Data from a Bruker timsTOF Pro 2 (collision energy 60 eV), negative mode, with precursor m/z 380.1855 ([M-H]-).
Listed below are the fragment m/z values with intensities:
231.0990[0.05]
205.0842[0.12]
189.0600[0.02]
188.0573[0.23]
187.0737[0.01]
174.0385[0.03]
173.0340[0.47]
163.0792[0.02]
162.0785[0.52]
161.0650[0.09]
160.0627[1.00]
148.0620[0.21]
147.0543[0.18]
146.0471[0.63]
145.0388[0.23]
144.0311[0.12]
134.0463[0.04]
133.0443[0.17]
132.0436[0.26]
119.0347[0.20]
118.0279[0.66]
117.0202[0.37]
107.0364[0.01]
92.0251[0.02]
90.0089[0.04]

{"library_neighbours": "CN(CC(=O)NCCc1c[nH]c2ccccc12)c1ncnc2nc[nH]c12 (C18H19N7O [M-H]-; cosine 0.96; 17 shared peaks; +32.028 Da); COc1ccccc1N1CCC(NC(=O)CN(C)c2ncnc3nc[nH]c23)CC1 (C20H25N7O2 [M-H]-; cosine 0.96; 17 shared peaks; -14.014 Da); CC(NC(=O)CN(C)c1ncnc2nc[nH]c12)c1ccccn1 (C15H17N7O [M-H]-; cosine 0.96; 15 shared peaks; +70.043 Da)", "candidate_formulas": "C19H23N7O2 (+3.8 ppm), C19H31N3OS2 (+5.0 ppm), C17H33Cl2N3O2 (-5.8 ppm), C13H28FN7O3S (-8.0 ppm); 57 CHNOPSFCl formulas within 10 ppm", "formula": "C19H23N7O2", "precursor_ion": "C19H22N7O2-", "fragments": "188.0573 C8H6N5O-, 162.0785 C7H8N5-, 160.0627 C7H6N5-, 148.0620 C6H6N5-, 146.0471 C6H4N5-, 132.0436 C8H6NO-, 118.0279 C7H4NO-, 117.0202 C5HN4-", "smiles": "COc1ccccc1N1CCC(NC(=O)CN(C)c2ncnc3nc[nH]c23)C1"}
